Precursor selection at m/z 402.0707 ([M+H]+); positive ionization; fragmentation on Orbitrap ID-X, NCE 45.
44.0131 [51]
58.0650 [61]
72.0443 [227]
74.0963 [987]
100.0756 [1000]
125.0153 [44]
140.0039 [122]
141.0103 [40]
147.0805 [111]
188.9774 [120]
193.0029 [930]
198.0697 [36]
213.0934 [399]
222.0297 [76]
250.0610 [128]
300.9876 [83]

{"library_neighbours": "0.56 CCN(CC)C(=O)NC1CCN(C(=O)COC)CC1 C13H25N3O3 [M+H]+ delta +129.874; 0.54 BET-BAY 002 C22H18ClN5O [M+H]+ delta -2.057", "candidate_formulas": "C16H20ClN3O3S2 (-0.1 ppm), C16H11F4N3O5 (-0.1 ppm), C30H8FN (-1.6 ppm); 109 CHNOPSFCl formulas within 5 ppm", "formula": "C16H20ClN3O3S2", "fragments": "300.9876 C11H10ClN2O2S2+, 188.9774 C7H6ClO2S+, 100.0756 C5H10NO+, 74.0963 C4H12N+, 72.0443 C3H6NO+"}
